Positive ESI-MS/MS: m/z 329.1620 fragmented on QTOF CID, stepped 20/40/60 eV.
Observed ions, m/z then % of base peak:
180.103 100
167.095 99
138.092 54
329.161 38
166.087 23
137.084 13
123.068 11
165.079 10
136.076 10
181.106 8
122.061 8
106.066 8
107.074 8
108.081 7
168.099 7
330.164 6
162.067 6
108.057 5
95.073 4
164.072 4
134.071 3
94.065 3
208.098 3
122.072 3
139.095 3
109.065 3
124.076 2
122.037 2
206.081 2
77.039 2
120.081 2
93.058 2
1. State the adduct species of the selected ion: [M+H]+
2. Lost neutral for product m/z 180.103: C7H7N3O
3. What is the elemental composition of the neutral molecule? C17H20N4O3
4. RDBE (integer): 10
5. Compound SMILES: COc1cc(OC)cc(N(C)Cc2cc(-c3cnn(C)c3)no2)c1
